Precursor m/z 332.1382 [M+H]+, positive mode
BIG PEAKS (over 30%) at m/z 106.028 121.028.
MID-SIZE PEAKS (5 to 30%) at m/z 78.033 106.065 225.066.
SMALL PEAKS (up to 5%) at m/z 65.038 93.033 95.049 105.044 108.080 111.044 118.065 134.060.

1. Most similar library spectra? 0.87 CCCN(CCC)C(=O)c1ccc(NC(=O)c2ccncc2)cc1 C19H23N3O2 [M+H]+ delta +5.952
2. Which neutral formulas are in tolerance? C17H21ClF3N (-1.6 ppm), C13H27Cl2NO4 (-2.4 ppm), C13H22FN5S2 (+2.6 ppm), C20H17N3O2 (-3.5 ppm), C12H24ClF2N3OS (+3.8 ppm); 28 CHNOPSFCl formulas within 5 ppm
3. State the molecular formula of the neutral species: C20H17N3O2
4. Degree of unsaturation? 14
5. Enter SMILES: CN(C(=O)c1ccc(NC(=O)c2ccncc2)cc1)c1ccccc1
6. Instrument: Orbitrap ID-X
7. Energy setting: NCE 60
